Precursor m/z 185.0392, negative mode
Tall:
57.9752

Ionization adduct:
[M-H]-
Formula:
C7H10N2O2S
SMILES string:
CC(C)(C)c1nnc(C(=O)O)s1
Instrument:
Orbitrap ID-X
Energy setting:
NCE 60
